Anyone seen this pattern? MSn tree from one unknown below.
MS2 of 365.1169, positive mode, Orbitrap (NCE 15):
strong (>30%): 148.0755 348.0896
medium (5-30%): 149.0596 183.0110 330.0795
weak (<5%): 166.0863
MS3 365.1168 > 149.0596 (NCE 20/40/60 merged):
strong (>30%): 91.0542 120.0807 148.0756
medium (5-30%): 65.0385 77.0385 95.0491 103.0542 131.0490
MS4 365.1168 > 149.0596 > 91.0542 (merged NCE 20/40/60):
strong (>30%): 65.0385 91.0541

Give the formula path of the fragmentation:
C17H21N2O5S+ -(C8H12N2O3S)-> C9H9O2+ -(C2H2O2)-> C7H7+
Adduct	[M+NH4]+
Formula	C17H17NO5S
Smiles	O=S(=O)(NCCc1cccc(C(=O)O)c1)c1ccc2c(c1)CCO2
